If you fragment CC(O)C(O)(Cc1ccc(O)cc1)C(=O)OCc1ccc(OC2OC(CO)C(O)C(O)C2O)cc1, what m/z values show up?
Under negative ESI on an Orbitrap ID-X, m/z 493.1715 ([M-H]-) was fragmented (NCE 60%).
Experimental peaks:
	93.034;62 = C6H5O-
	107.050;1000 = C7H7O-
	121.029;127 = C7H5O2-
	135.045;138 = C8H7O2-
	163.040;262 = C9H7O3-
	179.071;64 = C10H11O3-
	181.050;242 = C9H9O4-
	225.076;332 = C11H13O5-
